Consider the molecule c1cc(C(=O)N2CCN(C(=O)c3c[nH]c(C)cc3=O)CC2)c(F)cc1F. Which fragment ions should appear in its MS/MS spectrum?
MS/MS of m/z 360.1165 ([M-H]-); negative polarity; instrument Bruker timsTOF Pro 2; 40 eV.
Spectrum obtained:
INTENSE, >30%:
113.021 [C6H3F2-] / 177.067 [C9H9N2O2-]
MODERATE, 5-30%:
93.015 [C6H2F-] / 108.046 [C6H6NO-] / 111.057 [C5H7N2O-] / 157.011 / 202.099 [C11H12N3O-] / 225.085 [C11H11F2N2O-]
FAINT, <5%:
133.041 [C7H5N2O-] / 150.056 [C8H8NO2-] / 203.083 [C11H11N2O2-] / 334.101 [C16H14F2N3O3-]
Collision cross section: 186.5
